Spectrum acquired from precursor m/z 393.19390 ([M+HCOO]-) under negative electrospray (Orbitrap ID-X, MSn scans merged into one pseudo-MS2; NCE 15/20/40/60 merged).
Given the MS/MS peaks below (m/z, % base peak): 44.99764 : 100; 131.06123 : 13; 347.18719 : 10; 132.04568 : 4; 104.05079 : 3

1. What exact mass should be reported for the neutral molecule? 348.1950
2. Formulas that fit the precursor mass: C18H25FN4O2 (-1.3 ppm), C21H24N4O (+2.0 ppm), C10H27ClF2N8O (-2.1 ppm), C17H29FO6 (+2.5 ppm), C15H26F2N4O3 (-4.6 ppm); 18 CHNOPSFCl formulas within 5 ppm
3. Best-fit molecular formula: C21H24N4O
4. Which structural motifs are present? urea, benzene ring, piperidine, imidazole
5. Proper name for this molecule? N-benzyl-2-(1-methyl-1H-1,3-benzodiazol-2-yl)piperidine-1-carboxamide
6. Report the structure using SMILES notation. Cn1c(C2CCCCN2C(=O)NCc2ccccc2)nc2ccccc21
